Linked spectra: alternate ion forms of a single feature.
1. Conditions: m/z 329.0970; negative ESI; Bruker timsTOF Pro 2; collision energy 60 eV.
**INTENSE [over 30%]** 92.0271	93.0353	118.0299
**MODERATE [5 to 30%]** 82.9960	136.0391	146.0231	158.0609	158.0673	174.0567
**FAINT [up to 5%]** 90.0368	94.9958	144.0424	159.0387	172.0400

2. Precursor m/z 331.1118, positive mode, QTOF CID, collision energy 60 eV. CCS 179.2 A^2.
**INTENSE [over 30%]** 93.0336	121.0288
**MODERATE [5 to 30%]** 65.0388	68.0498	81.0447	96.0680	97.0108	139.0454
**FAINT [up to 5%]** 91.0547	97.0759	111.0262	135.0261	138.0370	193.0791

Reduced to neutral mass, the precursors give 330.1043 from 329.0970 as [M-H]-; 330.1045 from 331.1118 as [M+H]+.
- What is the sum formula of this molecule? C17H18N2O3S
- Which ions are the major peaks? from the [M-H]- precursor, 174.0567 C10H8NO2-, 136.0391 C7H6NO2-, 118.0299 C7H4NO-, 93.0353 C6H5O-, 92.0271 C6H4O-
- Structural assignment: c1(O)cccc(C(=O)NC2CCC(=O)N(C)C2c2cccs2)c1
